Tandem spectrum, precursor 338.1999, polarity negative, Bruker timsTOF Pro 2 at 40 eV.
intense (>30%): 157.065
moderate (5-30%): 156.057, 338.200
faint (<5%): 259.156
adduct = [M-H]-
candidate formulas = C16H26FN5O2 (+0.4 ppm), C19H25N5O (+3.7 ppm), C16H29N5OS (-6.2 ppm), C18H29NO5 (+7.7 ppm); 20 CHNOPSFCl formulas within 10 ppm
formula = C19H25N5O
smiles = n1cccc(C(NC2CCC(C(=O)N3CCCC3)C2)c2ncc[nH]2)c1
name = (1S,3R)-N-[(1H-imidazol-2-yl)(pyridin-3-yl)methyl]-3-(pyrrolidine-1-carbonyl)cyclopentan-1-amine
